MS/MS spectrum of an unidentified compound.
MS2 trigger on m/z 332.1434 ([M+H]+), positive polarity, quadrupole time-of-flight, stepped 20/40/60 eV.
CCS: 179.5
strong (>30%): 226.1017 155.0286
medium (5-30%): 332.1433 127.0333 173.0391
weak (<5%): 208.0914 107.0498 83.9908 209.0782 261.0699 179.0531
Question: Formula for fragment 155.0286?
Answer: C6H7N2OS+
Question: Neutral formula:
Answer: C17H21N3O2S
Question: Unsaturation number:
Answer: 9
Question: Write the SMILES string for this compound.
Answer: CCNc1nc(C(=O)N2Cc3ccccc3OC(C)(C)C2)cs1
